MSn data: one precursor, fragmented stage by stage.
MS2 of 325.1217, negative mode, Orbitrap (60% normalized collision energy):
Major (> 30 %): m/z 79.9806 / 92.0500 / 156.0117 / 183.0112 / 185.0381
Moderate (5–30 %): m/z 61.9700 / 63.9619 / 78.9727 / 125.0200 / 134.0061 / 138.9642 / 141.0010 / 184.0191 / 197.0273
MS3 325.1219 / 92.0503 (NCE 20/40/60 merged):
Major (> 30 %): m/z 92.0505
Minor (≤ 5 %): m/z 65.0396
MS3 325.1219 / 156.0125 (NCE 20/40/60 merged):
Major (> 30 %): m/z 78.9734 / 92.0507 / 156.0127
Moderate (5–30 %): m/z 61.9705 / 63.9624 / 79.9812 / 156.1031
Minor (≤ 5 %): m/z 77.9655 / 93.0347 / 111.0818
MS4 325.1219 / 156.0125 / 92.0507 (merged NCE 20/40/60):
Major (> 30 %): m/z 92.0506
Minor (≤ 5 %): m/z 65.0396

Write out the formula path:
C15H21N2O4S-, minus C9H15NO4S gives C6H6N-
C15H21N2O4S-, minus C9H15NO2 gives C6H6NO2S-, minus O2S gives C6H6N-
What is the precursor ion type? [M-H]-. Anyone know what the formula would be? C15H22N2O4S. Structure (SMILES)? NS(=O)(=O)c1ccccc1CNC(=O)C(O)C1CCCCC1.
